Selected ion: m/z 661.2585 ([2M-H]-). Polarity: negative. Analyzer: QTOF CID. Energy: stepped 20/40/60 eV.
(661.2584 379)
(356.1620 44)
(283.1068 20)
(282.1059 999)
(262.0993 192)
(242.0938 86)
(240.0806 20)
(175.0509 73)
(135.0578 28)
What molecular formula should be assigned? C17H18FN3O3
Product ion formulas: 262.0993 C13H13FN3O2-; 242.0938 C13H12N3O2-; 175.0509 C9H7N2O2-
Output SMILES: CNC(=O)C1CCCN1C(=O)Cc1coc(-c2ccc(F)cc2)n1
